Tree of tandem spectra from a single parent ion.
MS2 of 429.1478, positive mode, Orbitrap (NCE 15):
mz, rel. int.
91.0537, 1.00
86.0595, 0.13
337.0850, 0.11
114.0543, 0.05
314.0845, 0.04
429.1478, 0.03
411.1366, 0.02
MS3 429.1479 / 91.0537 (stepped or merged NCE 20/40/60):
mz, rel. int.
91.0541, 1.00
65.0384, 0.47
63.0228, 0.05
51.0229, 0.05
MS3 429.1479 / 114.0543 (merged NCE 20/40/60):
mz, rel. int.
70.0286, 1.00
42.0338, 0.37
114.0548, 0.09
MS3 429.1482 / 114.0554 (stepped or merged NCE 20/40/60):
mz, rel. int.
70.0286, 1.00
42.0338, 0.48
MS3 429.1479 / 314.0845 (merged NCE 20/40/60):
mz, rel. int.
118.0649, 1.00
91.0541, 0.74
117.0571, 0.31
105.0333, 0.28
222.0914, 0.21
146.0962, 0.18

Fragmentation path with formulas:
C22H25N2O5S+, minus C15H18N2O5S gives C7H7+
C22H25N2O5S+, minus C17H17NO3S gives C5H8NO2+
C22H25N2O5S+, minus C17H17NO3S gives C5H8NO2+
C22H25N2O5S+, minus C5H9NO2 gives C17H16NO3S+
1. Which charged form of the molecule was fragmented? [M+H]+
2. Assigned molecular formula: C22H24N2O5S
3. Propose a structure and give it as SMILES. CCN1C(C(=O)N2CCOCC2)=C(OCc2ccccc2)c2ccccc2S1(=O)=O
